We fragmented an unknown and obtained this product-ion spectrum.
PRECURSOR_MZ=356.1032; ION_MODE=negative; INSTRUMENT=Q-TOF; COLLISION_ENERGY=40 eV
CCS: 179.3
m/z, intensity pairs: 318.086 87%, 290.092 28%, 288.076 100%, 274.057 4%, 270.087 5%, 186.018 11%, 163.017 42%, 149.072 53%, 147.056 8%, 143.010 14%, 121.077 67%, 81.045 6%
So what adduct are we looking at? [M-H]-. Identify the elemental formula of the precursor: C16H14F4N3O2-. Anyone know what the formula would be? C16H15F4N3O2. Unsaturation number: 9. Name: 2-fluoro-N-[3-(4-methyl-1H-imidazol-2-yl)oxolan-3-yl]-3-(trifluoromethyl)benzamide. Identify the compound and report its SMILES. Cc1c[nH]c(C2(NC(=O)c3cccc(C(F)(F)F)c3F)CCOC2)n1.
